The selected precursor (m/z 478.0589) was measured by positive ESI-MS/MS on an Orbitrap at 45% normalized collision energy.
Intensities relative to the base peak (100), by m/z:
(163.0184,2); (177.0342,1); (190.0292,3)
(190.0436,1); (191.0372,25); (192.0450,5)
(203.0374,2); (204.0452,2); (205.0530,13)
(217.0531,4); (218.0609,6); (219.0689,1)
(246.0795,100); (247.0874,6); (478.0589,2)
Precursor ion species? [M+H]+
Monoisotopic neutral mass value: 477.0510
Precursor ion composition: C19H17ClN5O6S+
Composition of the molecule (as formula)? C19H16ClN5O6S
How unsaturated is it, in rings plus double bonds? 14
Structural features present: nitro, sulfonamide, benzene ring, pyridine, piperazine, aryl chloride
Tentative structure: O=[N+]([O-])c1ccc(S(=O)(=O)N2CCN(c3ccnc4cc(Cl)ccc34)CC2)c([N+](=O)[O-])c1
Which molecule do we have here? VR23
